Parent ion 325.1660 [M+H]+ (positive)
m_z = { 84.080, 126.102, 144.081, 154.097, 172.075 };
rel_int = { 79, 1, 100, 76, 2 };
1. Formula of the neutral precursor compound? C18H20N4O2
2. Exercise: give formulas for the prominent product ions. 154.097 C7H12N3O+; 144.081 C10H10N+; 84.080 C5H10N+
3. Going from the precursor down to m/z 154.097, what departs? C11H9NO
4. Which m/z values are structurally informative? 84.080 = tetrahydropyridinium (piperidine type)
5. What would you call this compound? 2-(7-methyl-1H-indol-3-yl)-1-[2-(1,2,4-oxadiazol-3-yl)piperidin-1-yl]ethan-1-one
6. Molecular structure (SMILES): c1[nH]c2c(C)cccc2c1CC(=O)N1CCCCC1c1ncon1
7. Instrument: Orbitrap ID-X
8. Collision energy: NCE 30%
